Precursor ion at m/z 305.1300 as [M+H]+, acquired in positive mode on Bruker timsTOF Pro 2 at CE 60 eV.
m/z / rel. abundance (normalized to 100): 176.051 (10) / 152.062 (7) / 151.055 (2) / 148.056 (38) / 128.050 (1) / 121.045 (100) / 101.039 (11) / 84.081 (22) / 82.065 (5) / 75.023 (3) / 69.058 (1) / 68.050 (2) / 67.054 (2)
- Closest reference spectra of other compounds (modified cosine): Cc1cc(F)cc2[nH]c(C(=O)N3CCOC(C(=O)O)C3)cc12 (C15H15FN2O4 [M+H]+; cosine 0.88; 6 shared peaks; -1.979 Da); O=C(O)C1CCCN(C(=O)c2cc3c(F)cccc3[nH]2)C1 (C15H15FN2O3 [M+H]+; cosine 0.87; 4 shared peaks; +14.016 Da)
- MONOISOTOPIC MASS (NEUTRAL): 304.1223
- Candidate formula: C16H17FN2O3
- Can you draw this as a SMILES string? Cc1ccc(F)c2[nH]c(C(=O)N3CCC(C)(C(=O)O)C3)cc12
- What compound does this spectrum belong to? 1-(7-fluoro-4-methyl-1H-indole-2-carbonyl)-3-methylpyrrolidine-3-carboxylic acid
